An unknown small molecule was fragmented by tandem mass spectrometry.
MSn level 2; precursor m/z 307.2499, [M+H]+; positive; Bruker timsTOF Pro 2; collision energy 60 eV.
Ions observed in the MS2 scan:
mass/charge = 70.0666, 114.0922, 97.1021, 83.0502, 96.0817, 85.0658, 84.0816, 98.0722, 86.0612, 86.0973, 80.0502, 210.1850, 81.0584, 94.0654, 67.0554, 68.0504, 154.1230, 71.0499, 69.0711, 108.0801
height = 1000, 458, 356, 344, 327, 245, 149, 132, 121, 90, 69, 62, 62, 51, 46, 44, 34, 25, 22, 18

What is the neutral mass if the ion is [M+H]+? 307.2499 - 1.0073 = 306.2426 Da.
Formula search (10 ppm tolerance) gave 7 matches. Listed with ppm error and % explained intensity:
C14H31FN4O2 -1.6 ppm, 71%
C17H30N4O +2.2 ppm, 100%
C15H35N2O2P -3.2 ppm, 73%
C14H34N4OS -8.8 ppm, 67%
Result: C17H30N4O explains the most MS/MS signal at +2.2 ppm, RDBE 5.
Peak-by-peak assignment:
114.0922 C6H12NO+, loss of C11H19N3
97.1021 C7H13+, loss of C10H18N4O
96.0817 C6H10N+, loss of C11H21N3O
83.0502 C5H7O+, loss of C12H24N4
70.0666 C4H8N+, loss of C13H23N3O
Candidate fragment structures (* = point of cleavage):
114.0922 *CN(*)CC1CCCO1
97.1021 *C1CCC(C)CC1
83.0502 *CC1CCCO1
The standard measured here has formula C17H30N4O and structure Cc1nnc(CN(CC2CCCO2)C2CCC(C)CC2)n1C.
